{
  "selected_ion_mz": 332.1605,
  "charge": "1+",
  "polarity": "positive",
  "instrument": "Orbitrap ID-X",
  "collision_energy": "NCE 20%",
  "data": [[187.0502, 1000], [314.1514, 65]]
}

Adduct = [M+H]+
Candidate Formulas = C17H21N3O4 (+0.1 ppm), C11H27Cl2N5O2 (-2.9 ppm), C18H22FN3S (+4.2 ppm), C14H28ClF2NOS (-4.8 ppm); 23 CHNOPSFCl formulas within 5 ppm
Formula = C17H21N3O4
Fragments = 314.1514 C17H20N3O3+, 187.0502 C10H7N2O2+
Groups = amide, alcohol, methoxy, benzene ring, piperidine
Smiles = COCC1(O)CCN(C(=O)c2ccccc2-c2nc(C)no2)CC1
